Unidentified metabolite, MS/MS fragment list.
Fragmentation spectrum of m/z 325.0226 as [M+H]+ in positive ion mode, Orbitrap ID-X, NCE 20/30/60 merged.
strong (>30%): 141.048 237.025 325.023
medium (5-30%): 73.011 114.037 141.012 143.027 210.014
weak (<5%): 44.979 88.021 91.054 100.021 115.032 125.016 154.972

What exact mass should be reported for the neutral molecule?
324.0158
Deduce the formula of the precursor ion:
C14H14ClN2OS2+
Determine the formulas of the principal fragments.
237.025 C11H10ClN2S+, 141.048 C6H9N2S+, 73.011 C3H5S+
What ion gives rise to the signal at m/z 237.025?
C11H10ClN2S+
From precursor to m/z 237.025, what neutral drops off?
C3H4OS
Which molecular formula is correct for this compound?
C14H13ClN2OS2
Degrees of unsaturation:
9
functional_groups:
lactam; thioether; benzene ring; thiazole; aryl chloride
Structure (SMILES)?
Cc1cnc(N2C(=O)C(C)SC2c2ccc(Cl)cc2)s1
